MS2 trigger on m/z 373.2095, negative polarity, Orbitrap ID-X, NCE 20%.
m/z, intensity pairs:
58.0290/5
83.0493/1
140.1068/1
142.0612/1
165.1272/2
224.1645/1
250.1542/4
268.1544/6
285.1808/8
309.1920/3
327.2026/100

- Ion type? [M+HCOO]-
- Candidate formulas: C15H28N4O4 (+0.7 ppm), C12H29FN4O5 (-2.7 ppm), C16H24N8 (-3.3 ppm), C18H27F3N2 (-4.1 ppm); 8 CHNOPSFCl formulas within 5 ppm
- From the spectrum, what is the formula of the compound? C15H28N4O4
- Precursor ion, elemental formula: C16H29N4O6-
- Main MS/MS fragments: 327.2026 C15H27N4O4-; 268.1544 C14H22NO4-
- List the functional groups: carboxylic acid; amide; alcohol; guanidine
- Structure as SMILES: CCC(CC)C(NC(C)=O)C1C(N=C(N)N)CC(C(=O)O)C1O
- Can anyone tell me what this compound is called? Peramivir
